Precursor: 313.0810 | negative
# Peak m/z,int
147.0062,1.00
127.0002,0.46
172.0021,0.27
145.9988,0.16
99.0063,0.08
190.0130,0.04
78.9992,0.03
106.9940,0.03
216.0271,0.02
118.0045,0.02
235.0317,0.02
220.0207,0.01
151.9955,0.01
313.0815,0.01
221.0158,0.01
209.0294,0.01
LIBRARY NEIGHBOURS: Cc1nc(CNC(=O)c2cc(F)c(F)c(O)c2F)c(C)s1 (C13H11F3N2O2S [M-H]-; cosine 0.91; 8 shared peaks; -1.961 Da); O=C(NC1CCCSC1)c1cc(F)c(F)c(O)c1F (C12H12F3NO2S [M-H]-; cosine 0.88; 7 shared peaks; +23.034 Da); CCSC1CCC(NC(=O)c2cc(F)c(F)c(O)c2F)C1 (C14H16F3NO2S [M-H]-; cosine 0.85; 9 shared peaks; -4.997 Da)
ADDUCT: [M-H]-
FORMULA: C14H13F3N2O3
FRAGMENTS: 190.0130 C7H3F3NO2-, 172.0021 C7HF3NO-, 147.0062 C6H2F3O-, 145.9988 C6HF3O-, 127.0002 C6HF2O-
RDBE: 8
SMILES: Cc1noc(C)c1C(C)NC(=O)c1cc(F)c(F)c(O)c1F
INSTRUMENT: Bruker timsTOF Pro 2
COLLISION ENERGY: 40 eV
CCS: 171.2
